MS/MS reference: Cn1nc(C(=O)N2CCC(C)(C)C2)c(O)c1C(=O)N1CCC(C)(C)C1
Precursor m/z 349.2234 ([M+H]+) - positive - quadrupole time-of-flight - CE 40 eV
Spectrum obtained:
strong (>30%): 151.0143 [C6H3N2O3+] 250.1195 [C12H16N3O3+]
medium (5-30%): 268.1299
weak (<5%): 100.1127 [C6H14N+] 153.1027 169.0250
Collision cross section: 190.4
